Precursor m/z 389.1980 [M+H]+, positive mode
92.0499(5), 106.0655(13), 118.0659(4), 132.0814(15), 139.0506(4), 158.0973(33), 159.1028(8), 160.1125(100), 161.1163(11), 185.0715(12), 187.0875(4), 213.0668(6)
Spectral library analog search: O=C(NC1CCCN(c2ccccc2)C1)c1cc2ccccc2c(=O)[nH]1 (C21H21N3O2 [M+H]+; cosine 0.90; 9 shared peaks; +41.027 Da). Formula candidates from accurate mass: C19H33Cl2F3 (-1.1 ppm), C23H24N4O2 (+2.1 ppm), C18H30FN2O4P (-5.1 ppm), C14H32N2O8S (+7.2 ppm); 88 CHNOPSFCl formulas within 10 ppm. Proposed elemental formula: C23H24N4O2. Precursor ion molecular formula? C23H25N4O2+. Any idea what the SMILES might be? O=C(NC1CCN(c2ccccc2)CC1)c1ncccc1OCc1ccncc1. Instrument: Bruker timsTOF Pro 2. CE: 40 eV. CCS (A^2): 190.7.
